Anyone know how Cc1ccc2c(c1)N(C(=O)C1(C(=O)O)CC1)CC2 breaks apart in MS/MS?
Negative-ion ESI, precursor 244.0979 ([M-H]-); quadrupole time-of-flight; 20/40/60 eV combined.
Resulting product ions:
S over 30%: 130.066 132.082 | M 5 to 30%: 198.092 200.107 | W up to 5%: 129.059
CCS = 229.9
